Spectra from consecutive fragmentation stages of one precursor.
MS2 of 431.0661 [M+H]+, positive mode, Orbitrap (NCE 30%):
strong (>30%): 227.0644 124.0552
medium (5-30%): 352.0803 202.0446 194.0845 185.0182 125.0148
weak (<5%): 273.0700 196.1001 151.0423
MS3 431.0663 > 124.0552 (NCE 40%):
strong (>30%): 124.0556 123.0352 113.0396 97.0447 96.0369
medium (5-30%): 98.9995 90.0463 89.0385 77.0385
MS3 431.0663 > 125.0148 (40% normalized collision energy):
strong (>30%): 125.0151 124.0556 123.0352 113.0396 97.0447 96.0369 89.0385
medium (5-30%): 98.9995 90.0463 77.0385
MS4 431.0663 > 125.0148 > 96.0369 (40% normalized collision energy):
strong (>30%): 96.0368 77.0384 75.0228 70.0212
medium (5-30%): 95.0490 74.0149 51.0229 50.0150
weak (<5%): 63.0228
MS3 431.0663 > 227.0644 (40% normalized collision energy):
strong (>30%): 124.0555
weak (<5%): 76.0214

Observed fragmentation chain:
C18H21ClFN2O3S2+ -(C11H14ClNO3S2)-> C7H7FN+
C18H21ClFN2O3S2+ -(C8H9ClO2S)-> C10H12FN2OS+
FORMULA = C18H20ClFN2O3S2
SMILES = CS(=O)(=O)N(CC(=O)NCCSCc1cccc(Cl)c1)c1ccc(F)cc1
NAME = N-{2-[(3-chlorobenzyl)sulfanyl]ethyl}-2-[4-fluoro(methylsulfonyl)anilino]acetamide
